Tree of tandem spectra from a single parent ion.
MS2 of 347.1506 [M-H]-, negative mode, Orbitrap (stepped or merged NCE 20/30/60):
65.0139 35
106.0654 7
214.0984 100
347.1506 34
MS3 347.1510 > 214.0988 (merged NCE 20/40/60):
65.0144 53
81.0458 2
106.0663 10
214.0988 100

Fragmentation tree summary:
C20H19N4O2- -(C8H7NO)-> C12H12N3O-
FORMULA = C20H20N4O2
SMILES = Cc1ccc(NC(=O)c2cc(C(=O)Nc3ccc(C)cc3)n(C)n2)cc1
